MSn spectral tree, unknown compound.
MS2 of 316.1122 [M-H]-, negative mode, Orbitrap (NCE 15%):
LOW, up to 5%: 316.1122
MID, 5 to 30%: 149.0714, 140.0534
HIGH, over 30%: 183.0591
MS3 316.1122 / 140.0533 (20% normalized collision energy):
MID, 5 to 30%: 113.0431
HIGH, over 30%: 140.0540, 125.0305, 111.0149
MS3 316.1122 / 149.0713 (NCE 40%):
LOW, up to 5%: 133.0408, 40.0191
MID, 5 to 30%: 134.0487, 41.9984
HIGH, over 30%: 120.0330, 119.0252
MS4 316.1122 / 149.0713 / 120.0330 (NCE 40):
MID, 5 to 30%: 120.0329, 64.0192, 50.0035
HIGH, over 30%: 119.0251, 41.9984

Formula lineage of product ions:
C16H18N3O2S-, minus C9H8N2O2 gives C7H10NS-
C16H18N3O2S-, minus C8H9NOS gives C8H9N2O-, minus C2H5 gives C6H4N2O-
Q: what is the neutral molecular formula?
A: C16H19N3O2S
Q: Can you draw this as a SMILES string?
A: CCc1c(C)sc(NC(=O)Nc2ccc(C)cc2)c1C(N)=O
